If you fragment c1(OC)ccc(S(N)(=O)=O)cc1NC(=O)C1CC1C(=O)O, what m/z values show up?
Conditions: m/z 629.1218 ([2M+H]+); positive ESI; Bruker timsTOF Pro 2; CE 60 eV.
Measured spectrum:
(113.024, 12%) C5H5O3+ | (139.060, 12%) | (162.056, 37%) C9H8NO2+ | (188.072, 100%) C11H10NO2+ | (190.087, 32%) C11H12NO2+ | (232.061, 20%) C12H10NO4+ | (234.076, 36%) C12H12NO4+
Collision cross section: 232.9
